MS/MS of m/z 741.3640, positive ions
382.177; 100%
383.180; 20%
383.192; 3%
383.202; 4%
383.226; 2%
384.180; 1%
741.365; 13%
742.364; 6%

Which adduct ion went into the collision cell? [2M+Na]+. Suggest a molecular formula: C17H22FN7O. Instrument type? Bruker timsTOF Pro 2. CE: 20 eV. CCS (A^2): 259.8.
